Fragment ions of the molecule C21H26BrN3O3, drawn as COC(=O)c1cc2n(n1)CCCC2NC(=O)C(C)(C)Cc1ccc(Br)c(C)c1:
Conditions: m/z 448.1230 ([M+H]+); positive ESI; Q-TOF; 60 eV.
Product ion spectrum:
134.072	0.22
135.081	0.42
136.087	0.37
147.056	0.24
161.072	0.44
162.068	0.49
182.981	1.00
190.098	0.19
